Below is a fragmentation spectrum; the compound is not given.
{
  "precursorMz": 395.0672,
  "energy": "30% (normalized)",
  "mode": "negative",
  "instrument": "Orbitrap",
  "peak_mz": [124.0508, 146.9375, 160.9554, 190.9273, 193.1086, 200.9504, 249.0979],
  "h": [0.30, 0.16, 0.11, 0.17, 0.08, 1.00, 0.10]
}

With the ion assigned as [M-H]-, the free molecule has mass 395.0672 + 1.0073 = 396.0745.
Got 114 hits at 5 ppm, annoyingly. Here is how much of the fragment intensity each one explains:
C12H16F3N6O2PS -0.1 ppm, 83%
C11H19Cl2N8O2P -0.2 ppm, 83%
C10H15Cl2FN10O2 +1.1 ppm, 83%
C12H17FN4O8S -1.6 ppm, 83%
C17H18Cl2N4O3 -2.8 ppm, 83%
Coverage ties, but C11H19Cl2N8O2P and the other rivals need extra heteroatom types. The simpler C17H18Cl2N4O3 is right (-2.8 ppm; RDBE 10).
Breaking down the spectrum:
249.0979 C11H13N4O3-, loss of C6H4Cl2
200.9504 C8H3Cl2O2-, loss of C9H14N4O
193.1086 C9H13N4O-, loss of C8H4Cl2O2
124.0508 C5H6N3O-, loss of C12H11Cl2NO2
Substructures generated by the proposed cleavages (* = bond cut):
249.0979 *OCC(=O)N1CCC(n2cc(NC(C)=O)cn2)C1
200.9504 *C(=O)COc1ccc(Cl)cc1Cl
193.1086 *N1CCC(n2cc(NC(C)=O)cn2)C1
124.0508 *n1cc(NC(C)=O)cn1
Solution: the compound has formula C17H18Cl2N4O3 and SMILES CC(=O)Nc1cnn(C2CCN(C(=O)COc3ccc(Cl)cc3Cl)C2)c1.
